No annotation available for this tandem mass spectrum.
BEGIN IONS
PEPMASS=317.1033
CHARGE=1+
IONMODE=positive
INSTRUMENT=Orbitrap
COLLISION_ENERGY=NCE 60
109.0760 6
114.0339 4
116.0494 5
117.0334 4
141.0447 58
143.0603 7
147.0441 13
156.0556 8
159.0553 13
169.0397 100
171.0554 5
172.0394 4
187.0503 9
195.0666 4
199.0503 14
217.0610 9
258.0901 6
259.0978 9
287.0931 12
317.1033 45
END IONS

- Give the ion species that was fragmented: [M+H]+
- Elemental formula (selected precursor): C18H13N4O2+
- Determine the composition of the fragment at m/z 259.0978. C16H11N4+
- Formula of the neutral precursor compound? C18H12N4O2
- Double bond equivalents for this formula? 15
- Give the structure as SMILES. O1COc2ccc(-c3ccnc4nc(-c5ccccc5)nn34)cc21
- Compound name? 7-(1,3-benzodioxol-5-yl)-2-phenyl[1,2,4]triazolo[1,5-a]pyrimidine
